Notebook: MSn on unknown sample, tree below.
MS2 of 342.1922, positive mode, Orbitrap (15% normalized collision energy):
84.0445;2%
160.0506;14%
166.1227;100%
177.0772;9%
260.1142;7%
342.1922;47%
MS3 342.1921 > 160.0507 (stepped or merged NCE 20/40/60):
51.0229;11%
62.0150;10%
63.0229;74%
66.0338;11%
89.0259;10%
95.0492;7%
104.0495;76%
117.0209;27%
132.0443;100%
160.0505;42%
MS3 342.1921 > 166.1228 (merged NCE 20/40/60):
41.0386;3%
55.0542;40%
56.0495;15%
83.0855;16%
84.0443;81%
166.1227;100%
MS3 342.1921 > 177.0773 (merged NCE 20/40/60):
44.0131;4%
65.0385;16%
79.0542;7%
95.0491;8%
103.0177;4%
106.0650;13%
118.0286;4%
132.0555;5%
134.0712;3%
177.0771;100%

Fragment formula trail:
C18H24N5O2+ -(C10H18N2O)-> C8H6N3O+
C18H24N5O2+ -(C8H8N4O)-> C10H16NO+
C18H24N5O2+ -(C10H15NO)-> C8H9N4O+
Q: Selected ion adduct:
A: [M+H]+
Q: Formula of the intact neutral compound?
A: C18H23N5O2
Q: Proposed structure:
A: c12ccc(C(=O)NC3CC(=O)N(C4CCCCC4)C3)cc1nnn2C
Q: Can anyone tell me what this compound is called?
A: N-(1-cyclohexyl-5-oxopyrrolidin-3-yl)-1-methyl-1H-1,2,3-benzotriazole-5-carboxamide
